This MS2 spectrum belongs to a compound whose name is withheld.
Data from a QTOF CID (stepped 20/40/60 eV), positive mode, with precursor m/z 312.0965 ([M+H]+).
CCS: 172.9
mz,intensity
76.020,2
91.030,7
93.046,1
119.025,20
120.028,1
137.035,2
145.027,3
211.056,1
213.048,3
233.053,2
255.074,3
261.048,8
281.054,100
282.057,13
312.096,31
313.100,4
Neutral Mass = 311.0882
Precursor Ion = C14H13F3N3O2+
Fragments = 281.054 C13H8F3N2O2+; 261.048 C13H7F2N2O2+; 255.074 C12H10F3N2O+
Neutral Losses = CH5N (methylamine) to 281.054
Formula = C14H12F3N3O2
Rdbe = 9
Groups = urea; benzene ring; pyridine; trifluoromethyl
Smiles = CNC(=O)Nc1ccc(Oc2ccc(C(F)(F)F)cc2)nc1
